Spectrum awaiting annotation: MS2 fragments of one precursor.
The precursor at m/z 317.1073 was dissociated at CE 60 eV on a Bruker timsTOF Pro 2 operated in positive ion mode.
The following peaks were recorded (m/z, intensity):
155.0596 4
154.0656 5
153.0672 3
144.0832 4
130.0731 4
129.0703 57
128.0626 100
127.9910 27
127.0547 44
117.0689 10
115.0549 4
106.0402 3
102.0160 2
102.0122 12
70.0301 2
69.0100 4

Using [M+H]+, the arithmetic 317.1073 - 1.0073 gives 316.1000 Da for M.
Candidates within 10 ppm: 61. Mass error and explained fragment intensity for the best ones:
C12H17FN4O3S -1.6 ppm, 99%
C15H16N4O2S +2.0 ppm, 100%
C14H18ClFN2O3 +3.2 ppm, 98%
C12H14F2N4O4 +5.4 ppm, 99%
Assigned: C15H16N4O2S; ppm error +2.0; rings + double bonds 10.
Subformula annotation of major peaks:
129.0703 C10H9+, loss of C5H8N4O2S
128.0626 C10H8+, loss of C5H9N4O2S
127.9910 C3H2N3OS+, loss of C12H15NO
127.0547 C10H7+, loss of C5H10N4O2S
102.0122 C2H4N3S+, loss of C13H13NO2
For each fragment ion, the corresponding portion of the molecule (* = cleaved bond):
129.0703 *CC1(*)CCc2ccccc21
128.0626 *CC1(*)CCc2ccccc21
127.9910 *C(=O)Nc1nncs1
127.0547 *CC1(*)CCc2ccccc21
The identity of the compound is O=C(Nc1nncs1)N1CCOC2(CCc3ccccc32)C1, formula C15H16N4O2S.
